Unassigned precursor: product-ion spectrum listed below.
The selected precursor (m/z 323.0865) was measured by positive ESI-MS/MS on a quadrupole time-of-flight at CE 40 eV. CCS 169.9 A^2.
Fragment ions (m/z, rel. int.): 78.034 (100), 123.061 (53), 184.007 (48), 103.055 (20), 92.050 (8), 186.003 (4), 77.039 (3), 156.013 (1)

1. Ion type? [M+H]+
2. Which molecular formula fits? C15H15FN2O3S
3. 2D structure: O=C(CS(=O)(=O)c1ccccn1)NCCc1ccc(F)cc1
